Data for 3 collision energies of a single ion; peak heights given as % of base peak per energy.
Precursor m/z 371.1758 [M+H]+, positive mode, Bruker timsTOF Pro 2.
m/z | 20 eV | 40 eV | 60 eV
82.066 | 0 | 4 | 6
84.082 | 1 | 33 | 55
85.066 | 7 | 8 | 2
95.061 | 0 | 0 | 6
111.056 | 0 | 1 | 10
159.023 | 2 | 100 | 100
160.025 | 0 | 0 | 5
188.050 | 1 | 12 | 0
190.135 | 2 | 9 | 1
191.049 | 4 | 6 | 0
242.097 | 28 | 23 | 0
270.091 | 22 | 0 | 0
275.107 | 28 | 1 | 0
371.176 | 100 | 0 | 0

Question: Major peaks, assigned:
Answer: 275.107 C11H19N2O4S+; 270.091 C11H16N3O3S+; 242.097 C10H16N3O2S+; 84.082 C5H10N+
Question: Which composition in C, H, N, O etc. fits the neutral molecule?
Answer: C16H26N4O4S
Question: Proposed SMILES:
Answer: Cc1n[nH]c(C)c1S(=O)(=O)N1CCCC(C(=O)NC2CCOCC2)C1
